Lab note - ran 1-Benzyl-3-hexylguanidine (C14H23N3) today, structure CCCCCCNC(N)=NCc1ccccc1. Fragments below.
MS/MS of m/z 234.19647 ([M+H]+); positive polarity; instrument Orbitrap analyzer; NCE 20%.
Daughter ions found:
strong (>30%): 234.19708
medium (5-30%): 91.05404 102.12752
weak (<5%): 108.08055
